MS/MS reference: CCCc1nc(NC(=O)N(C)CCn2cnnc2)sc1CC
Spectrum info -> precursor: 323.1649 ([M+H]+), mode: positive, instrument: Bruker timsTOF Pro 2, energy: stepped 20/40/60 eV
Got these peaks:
strong (over 30%) | 197.0739, 254.1325
medium (5 to 30%) | 211.0763
weak (up to 5%) | 77.0394, 99.0296, 126.0268, 154.0156, 169.0789, 199.0743, 224.0831, 224.0885, 255.1305
